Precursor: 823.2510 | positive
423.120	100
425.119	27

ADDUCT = [2M+Na]+
FORMULA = C20H21ClN4O3
INSTRUMENT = Bruker timsTOF Pro 2
COLLISION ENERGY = 40 eV
CCS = 282.5
